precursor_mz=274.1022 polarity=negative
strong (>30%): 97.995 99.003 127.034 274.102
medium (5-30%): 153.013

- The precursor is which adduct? [M-H]-
- Calculate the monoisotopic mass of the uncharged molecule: 275.1092
- Formulas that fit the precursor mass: C8H16F3N3O4 (+0.7 ppm), C14H17N3OS (+0.9 ppm), C12H22NO2PS (-5.1 ppm), C16H18ClNO (+6.5 ppm), C16H15F2NO (-9.8 ppm); 25 CHNOPSFCl formulas within 10 ppm
- Elemental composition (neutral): C14H17N3OS
- Fragment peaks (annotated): 153.013 C6H5N2OS-, 127.034 C5H7N2S-, 99.003 C3H3N2S-, 97.995 C3H2N2S-
- Which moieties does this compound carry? amide; thioether; benzene ring; imidazole
- What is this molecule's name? 2-(1H-imidazol-2-ylsulfanyl)-N-(1-phenylethyl)propanamide
- Report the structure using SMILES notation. CC(Sc1ncc[nH]1)C(=O)NC(C)c1ccccc1
- Which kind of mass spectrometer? Bruker timsTOF Pro 2
- Collision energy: 20 eV
- CCS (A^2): 163.8
